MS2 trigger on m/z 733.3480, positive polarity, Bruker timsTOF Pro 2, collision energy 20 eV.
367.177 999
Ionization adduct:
[2M+H]+
Give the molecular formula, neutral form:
C20H22N4O3
Best-matching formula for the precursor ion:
C40H45N8O6+
Interpreted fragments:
367.177 C20H23N4O3+
